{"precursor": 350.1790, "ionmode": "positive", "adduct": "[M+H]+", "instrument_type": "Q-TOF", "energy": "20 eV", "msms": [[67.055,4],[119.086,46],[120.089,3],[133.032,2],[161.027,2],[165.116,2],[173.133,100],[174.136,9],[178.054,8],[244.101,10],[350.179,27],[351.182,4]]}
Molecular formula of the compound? C19H27NO3S. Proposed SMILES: Cc1ccc(C2(CNC(=O)C3(S(C)(=O)=O)CCC3)CCC2)cc1C.
